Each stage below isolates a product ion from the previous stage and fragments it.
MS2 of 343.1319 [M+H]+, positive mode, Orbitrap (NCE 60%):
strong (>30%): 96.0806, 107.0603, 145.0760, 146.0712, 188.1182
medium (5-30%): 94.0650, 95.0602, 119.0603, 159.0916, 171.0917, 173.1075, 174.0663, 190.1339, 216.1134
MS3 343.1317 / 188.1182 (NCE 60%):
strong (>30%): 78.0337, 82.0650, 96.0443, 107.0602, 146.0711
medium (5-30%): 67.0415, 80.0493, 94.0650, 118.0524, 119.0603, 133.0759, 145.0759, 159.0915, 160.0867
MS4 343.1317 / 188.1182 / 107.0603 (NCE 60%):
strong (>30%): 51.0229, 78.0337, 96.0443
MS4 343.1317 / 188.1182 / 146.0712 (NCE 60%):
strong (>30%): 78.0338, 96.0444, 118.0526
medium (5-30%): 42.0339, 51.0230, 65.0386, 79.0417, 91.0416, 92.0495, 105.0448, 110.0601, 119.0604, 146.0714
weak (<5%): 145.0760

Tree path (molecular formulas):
C18H20ClN4O+, minus C7H6ClNO gives C11H14N3+, minus C5H7N gives C6H7N2+
C18H20ClN4O+, minus C7H6ClNO gives C11H14N3+, minus C3H6 gives C8H8N3+
Question: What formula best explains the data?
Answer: C18H19ClN4O
Question: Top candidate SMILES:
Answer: O=C(Nc1ccccc1Cl)N1CCC2CN(c3ccccn3)CC21
